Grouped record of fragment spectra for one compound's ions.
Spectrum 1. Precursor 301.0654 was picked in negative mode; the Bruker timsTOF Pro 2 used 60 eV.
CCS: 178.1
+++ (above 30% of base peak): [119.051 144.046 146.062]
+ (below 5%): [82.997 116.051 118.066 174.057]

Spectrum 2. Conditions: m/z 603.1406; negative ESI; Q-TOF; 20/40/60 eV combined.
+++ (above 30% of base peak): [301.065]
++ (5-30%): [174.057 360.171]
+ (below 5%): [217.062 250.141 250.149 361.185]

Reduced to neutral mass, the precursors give 302.0727 from 301.0654 as [M-H]-, 302.0739 from 603.1406 as [2M-H]-.
- Anyone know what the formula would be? C15H14N2O3S
- Formula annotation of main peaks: from the [M-H]- precursor, 174.057 C10H8NO2-; 146.062 C9H8NO-; 144.046 C9H6NO-; 119.051 C8H7O-; 82.997 C4H3S-
- Identify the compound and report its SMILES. CC(NC(=O)c1cccs1)c1ccc2c(c1)NC(=O)CO2
